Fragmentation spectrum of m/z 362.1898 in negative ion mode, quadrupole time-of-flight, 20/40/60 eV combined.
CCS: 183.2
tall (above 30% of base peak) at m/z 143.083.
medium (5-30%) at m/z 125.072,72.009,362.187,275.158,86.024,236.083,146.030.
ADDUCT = [M-H]-
NEUTRAL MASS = 363.1970
PRECURSOR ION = C16H26F2N3O4-
FRAGMENTS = 275.158 C13H21F2N2O2-; 143.083 C6H11N2O2-; 125.072 C6H9N2O-; 86.024 C3H4NO2-; 72.009 C2H2NO2-
FORMULA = C16H27F2N3O4
SMILES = COC1(CNC(=O)N2CC(C)OC(C(N)=O)C2)CCC(C(F)F)CC1
NAME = N4-{[4-(difluoromethyl)-1-methoxycyclohexyl]methyl}-6-methylmorpholine-2,4-dicarboxamide
